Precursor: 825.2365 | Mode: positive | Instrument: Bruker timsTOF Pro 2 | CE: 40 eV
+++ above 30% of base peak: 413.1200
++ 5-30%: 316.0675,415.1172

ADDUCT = [2M+H]+
FORMULA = C21H21ClN4OS
FRAGMENTS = 413.1200 C21H22ClN4OS+; 316.0675 C16H15ClN3S+
SMILES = Cc1ccc(C)c(-n2c(SCC3CCC(=O)N3)nnc2-c2ccccc2Cl)c1
